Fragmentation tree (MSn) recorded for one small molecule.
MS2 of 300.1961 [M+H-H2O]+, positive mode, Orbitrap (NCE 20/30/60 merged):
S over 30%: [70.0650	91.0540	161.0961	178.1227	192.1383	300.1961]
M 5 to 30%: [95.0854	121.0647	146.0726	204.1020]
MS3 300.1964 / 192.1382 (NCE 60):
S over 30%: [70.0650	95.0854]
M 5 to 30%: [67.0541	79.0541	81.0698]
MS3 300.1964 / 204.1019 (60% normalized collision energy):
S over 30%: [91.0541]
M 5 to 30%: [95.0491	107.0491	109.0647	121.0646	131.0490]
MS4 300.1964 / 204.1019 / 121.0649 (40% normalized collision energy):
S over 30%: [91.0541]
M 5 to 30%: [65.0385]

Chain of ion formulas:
C19H26NO2+, minus C7H8O gives C12H18NO+
C19H26NO2+, minus C7H12 gives C12H14NO2+, minus C4H5NO gives C8H9O+
1. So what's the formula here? C19H27NO3
2. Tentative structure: COc1ccccc1C1CCCN1C(=O)CC1(O)CCCCC1
